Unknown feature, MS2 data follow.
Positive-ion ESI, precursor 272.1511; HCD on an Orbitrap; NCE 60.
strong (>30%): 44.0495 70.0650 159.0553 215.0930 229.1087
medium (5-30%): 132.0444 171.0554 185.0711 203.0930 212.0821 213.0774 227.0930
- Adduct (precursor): [M+H]+
- Based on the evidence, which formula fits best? C14H17N5O
- Class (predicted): Diazines / Pyridazines and derivatives
- What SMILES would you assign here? Nc1nnc(-c2ccccc2O)cc1N1CCNCC1
- What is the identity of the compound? SMARCA-BD ligand 1 for Protac
